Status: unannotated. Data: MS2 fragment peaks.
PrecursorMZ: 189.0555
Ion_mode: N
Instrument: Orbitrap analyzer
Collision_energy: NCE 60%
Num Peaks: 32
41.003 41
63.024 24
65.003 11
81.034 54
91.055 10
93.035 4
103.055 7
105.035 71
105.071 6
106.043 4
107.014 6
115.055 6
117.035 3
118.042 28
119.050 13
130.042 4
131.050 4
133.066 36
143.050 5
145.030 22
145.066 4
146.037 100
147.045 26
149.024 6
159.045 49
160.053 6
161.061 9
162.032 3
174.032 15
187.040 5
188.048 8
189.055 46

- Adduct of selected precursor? [M-H]-
- Which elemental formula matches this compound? C11H10O3
- Top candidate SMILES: Cc1cc2c(C)cc(O)cc2c(=O)o1
